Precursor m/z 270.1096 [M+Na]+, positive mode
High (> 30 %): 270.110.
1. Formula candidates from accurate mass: C12H19F2NS (-1.0 ppm), C9H18ClN5O (+1.6 ppm), C14H17NO3 (-1.9 ppm), C8H18N5O2P (+2.3 ppm); 7 CHNOPSFCl formulas within 5 ppm
2. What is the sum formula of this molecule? C14H17NO3
3. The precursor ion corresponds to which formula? C14H17NNaO3+
4. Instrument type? Orbitrap ID-X
5. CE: NCE 20
